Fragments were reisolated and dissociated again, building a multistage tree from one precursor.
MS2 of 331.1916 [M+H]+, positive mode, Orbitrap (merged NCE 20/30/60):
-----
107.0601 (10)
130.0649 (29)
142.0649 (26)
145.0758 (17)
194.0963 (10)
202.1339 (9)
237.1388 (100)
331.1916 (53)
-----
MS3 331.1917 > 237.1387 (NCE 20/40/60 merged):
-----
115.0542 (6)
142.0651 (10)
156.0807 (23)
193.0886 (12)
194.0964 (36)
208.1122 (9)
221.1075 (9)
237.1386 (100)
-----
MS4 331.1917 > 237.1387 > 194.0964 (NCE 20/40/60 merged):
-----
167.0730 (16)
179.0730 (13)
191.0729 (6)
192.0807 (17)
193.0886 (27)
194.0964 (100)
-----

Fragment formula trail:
C21H23N4+ -(C5H6N2)-> C16H17N2+ -(C2H5N)-> C14H12N+
Formula	C21H22N4
Smiles	c1ccc(N2CC3CCN(Cc4ccnc5ccccc45)C3C2)nc1
